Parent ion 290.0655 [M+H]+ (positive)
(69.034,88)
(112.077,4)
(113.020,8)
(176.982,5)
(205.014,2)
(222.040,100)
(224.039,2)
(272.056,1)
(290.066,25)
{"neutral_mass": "289.0584", "formula": "C12H13F2NO3S", "fragments": "222.040 C8H10F2NO2S+, 113.020 C6H3F2+, 69.034 C4H5O+", "name": "N-[2-(3,4-difluorobenzenesulfonyl)ethyl]cyclopropanecarboxamide", "smiles": "c1cc(S(=O)(=O)CCNC(=O)C2CC2)cc(F)c1F", "instrument": "Bruker timsTOF Pro 2", "collision_energy": "stepped 20/40/60 eV", "ccs": "158.1"}
